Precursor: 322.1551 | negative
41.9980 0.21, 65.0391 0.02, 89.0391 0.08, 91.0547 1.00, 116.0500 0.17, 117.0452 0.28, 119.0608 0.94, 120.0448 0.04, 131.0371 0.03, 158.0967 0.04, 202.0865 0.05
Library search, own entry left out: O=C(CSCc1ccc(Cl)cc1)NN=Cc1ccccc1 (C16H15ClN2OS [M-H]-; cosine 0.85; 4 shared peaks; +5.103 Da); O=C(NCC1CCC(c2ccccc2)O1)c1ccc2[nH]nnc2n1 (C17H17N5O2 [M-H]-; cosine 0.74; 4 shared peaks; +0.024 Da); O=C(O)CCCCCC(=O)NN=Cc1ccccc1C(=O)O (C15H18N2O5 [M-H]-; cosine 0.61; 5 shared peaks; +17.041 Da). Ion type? [M-H]-. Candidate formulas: C16H25ClF3N (-1.2 ppm), C9H19F2N9O2 (-1.9 ppm), C19H21N3O2 (-3.1 ppm); 14 CHNOPSFCl formulas within 5 ppm. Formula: C19H21N3O2. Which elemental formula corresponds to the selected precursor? C19H20N3O2-. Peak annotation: 119.0608 C7H7N2-; 117.0452 C7H5N2-; 116.0500 C8H6N-; 89.0391 C7H5-; 41.9980 CNO-. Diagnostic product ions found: 41.9980 = cyanate. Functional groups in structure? amide, benzene ring. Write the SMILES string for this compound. CC(C)C(NC(=O)c1ccccc1)C(=O)NN=Cc1ccccc1. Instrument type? Orbitrap ID-X. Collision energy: NCE 60.
